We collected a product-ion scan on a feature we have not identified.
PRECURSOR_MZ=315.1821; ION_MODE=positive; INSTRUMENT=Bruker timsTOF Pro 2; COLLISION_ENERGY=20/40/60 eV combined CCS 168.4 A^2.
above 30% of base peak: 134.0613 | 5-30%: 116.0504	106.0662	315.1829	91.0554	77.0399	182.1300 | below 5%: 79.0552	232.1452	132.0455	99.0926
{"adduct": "[M+H]+", "formula": "C17H22N4O2", "smiles": "CNc1ccccc1C(=O)N1CCN(Cc2cc(C)on2)CC1", "name": "N-methyl-2-{4-[(5-methyl-1,2-oxazol-3-yl)methyl]piperazine-1-carbonyl}aniline"}
